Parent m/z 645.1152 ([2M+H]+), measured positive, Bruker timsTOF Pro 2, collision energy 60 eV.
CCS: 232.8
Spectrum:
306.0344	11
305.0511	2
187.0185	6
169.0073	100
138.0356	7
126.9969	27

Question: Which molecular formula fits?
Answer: C13H11FN4O3S
Question: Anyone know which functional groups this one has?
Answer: amide; benzene ring; thiazole; aryl fluoride
Question: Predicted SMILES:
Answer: CC(=O)Nc1nc(C(=O)Nc2ccc(F)c(C(N)=O)c2)cs1
Question: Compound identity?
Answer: N-(3-carbamoyl-4-fluorophenyl)-2-acetamido-1,3-thiazole-4-carboxamide
